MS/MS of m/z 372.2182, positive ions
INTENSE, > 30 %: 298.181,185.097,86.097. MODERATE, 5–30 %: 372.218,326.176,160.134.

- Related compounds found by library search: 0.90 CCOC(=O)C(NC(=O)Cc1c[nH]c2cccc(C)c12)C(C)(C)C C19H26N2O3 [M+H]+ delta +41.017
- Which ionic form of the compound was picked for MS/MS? [M+H]+
- what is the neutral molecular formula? C22H29NO4
- Product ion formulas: 298.181 C19H24NO2+, 185.097 C13H13O+, 86.097 C5H12N+
- Precursor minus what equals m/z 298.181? C3H6O2
- Deduced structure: CCOC(=O)C(NC(=O)C(C)c1ccc2cc(OC)ccc2c1)C(C)(C)C
- Which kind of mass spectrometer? Bruker timsTOF Pro 2
- Energy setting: 20 eV
- Collision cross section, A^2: 193.1
